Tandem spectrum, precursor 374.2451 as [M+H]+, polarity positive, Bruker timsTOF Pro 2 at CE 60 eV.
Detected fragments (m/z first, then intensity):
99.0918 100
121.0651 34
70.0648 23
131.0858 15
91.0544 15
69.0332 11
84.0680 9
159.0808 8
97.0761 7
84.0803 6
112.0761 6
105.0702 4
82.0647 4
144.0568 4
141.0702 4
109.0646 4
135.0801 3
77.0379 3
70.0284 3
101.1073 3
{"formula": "C21H31N3O3", "smiles": "Cc1ccc(OCCCC(=O)N2CCN(CC(=O)N3CCCC3)CC2)cc1"}
